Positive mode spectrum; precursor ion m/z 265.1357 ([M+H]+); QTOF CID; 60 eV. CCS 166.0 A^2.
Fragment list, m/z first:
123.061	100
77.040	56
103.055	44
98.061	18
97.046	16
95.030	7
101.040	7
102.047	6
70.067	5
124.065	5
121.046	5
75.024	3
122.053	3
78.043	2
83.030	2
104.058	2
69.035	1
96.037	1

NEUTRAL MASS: 264.1274
PRECURSOR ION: C14H18FN2O2+
FRAGMENTS: 123.061 C8H8F+, 121.046 C8H6F+, 102.047 C8H6+, 98.061 C5H8NO+, 97.046 C6H6F+, 95.030 C6H4F+, 70.067 C4H8N+
DIAGNOSTIC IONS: 70.067 = pyrrolinium (proline/pyrrolidine immonium)
FORMULA: C14H17FN2O2
RDBE: 7
GROUPS: amide, lactam, benzene ring, aryl fluoride
SMILES: Cc1cc(CNC(=O)CN2CCCC2=O)ccc1F
